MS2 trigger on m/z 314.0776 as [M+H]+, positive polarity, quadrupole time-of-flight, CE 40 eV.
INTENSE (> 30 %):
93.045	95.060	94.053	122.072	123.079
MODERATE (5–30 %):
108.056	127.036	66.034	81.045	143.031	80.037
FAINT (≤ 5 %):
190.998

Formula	C13H13F2N3O2S
Rdbe	8
Groups	sulfonamide, benzene ring, aryl fluoride
Name	2,5-difluoro-N,4-dimethyl-N-[(pyrazin-2-yl)methyl]benzene-1-sulfonamide
Smiles	Cc1cc(F)c(S(=O)(=O)N(C)Cc2cnccn2)cc1F
